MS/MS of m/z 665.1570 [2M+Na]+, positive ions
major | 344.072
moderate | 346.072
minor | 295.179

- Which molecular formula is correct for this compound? C16H16FNO3S
- Which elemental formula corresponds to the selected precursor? C32H32F2N2NaO6S2+
- MS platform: Bruker timsTOF Pro 2
- Collision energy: 20/40/60 eV combined
- Collision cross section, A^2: 244.0
